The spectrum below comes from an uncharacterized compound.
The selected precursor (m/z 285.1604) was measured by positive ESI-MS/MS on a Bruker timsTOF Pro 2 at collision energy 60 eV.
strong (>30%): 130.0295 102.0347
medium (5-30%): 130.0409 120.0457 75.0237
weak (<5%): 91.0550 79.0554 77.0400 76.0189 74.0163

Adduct [M+H]+ -> M = 285.1604 - 1.0073 = 284.1531 Da
Q: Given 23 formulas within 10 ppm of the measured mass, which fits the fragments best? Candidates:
C10H20N8S -0.1 ppm, 61%
C17H20N2O2 +2.3 ppm, 100%
C10H17FN8O +7.7 ppm, 64%
Highest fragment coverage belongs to C17H20N2O2, which deviates by +2.3 ppm and has RDBE 9.
Which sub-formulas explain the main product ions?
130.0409 C9H6O+, loss of C8H15N2O
130.0295 C8H4NO+, loss of C9H17NO
120.0457 C7H6NO+, loss of C10H15NO
102.0347 C7H4N+, loss of C10H17NO2
75.0237 C6H3+, loss of C11H18N2O2
Here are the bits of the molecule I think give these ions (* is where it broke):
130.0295 *C(=O)c1cccc(C#N)c1
102.0347 *c1cccc(C#N)c1
75.0237 *c1cccc(*)c1
Best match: c1c(C#N)cccc1C(=O)N1CCC2(CCOCC2)CC1 [C17H20N2O2]
